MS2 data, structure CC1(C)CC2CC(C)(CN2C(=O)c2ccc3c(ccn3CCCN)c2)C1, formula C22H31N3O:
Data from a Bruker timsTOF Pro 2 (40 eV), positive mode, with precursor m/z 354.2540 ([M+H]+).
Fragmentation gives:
strong (>30%): m/z 95.0857 [C7H11+], 137.1327 [C10H17+], 180.1384 [C11H18NO+], 201.1028 [C12H13N2O+], 311.2115 [C20H27N2O+], 354.2542 [C22H32N3O+]
medium (5-30%): m/z 81.0700 [C6H9+], 123.1171 [C9H15+], 135.1171 [C10H15+], 152.1439 [C10H18N+]
